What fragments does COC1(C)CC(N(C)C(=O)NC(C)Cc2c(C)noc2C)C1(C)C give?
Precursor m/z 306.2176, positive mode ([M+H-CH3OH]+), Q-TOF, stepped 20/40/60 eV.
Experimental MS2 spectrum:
67.0543,64(C5H7+)  69.0701,23(C5H9+)  93.0700,32(C7H9+)  95.0859,412(C7H11+)  96.0826,163(C6H10N+)  110.0974,27(C7H12N+)  111.1046,82(C7H13N+)  126.1284,1000(C8H16N+)  138.0914,41(C8H12NO+)  181.0972,48(C9H13N2O2+)  306.2183,256(C17H28N3O2+)
